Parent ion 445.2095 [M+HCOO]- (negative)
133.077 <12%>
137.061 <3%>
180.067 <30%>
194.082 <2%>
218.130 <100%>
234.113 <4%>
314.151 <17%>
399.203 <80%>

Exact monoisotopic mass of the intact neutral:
400.2111
State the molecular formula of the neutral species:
C21H28N4O4
Peak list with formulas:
399.203 C21H27N4O4-, 218.130 C12H16N3O-, 180.067 C9H10NO3-
Neutral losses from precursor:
CH2O2 (formic acid from the adduct) to 399.203
Structure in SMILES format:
C1(CNC(=O)c2cc(OC)cc(OC)c2)CCn2ncc(C(=O)NC(C)C)c2C1
What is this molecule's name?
5-{[(3,5-dimethoxyphenyl)formamido]methyl}-N-(propan-2-yl)-4H,5H,6H,7H-pyrazolo[1,5-a]pyridine-3-carboxamide
Instrument:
Bruker timsTOF Pro 2
Collision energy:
40 eV
CCS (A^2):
208.9
